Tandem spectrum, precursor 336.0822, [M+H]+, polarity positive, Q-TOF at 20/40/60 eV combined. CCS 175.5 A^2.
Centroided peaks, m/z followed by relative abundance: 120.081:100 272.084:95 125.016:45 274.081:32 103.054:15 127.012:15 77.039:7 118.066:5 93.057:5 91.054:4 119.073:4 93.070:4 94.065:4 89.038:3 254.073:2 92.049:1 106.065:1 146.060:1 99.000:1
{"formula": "C17H18ClNO2S", "name": "2-(3-chlorophenyl)-N-[3-(methanesulfinylmethyl)-2-methylphenyl]acetamide", "smiles": "Cc1c(CS(C)=O)cccc1NC(=O)Cc1cccc(Cl)c1"}
